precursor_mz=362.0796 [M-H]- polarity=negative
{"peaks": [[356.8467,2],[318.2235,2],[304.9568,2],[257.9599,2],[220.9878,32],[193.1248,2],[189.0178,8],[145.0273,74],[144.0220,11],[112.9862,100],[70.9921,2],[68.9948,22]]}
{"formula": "C14H16F3N3O3S", "rdbe": "7", "groups": "sulfone, alcohol, benzene ring, trifluoromethyl", "smiles": "CCCn1c(CO)nnc1S(=O)(=O)Cc1ccccc1C(F)(F)F", "instrument": "Bruker timsTOF Pro 2", "collision_energy": "40 eV", "ccs": "177.5"}
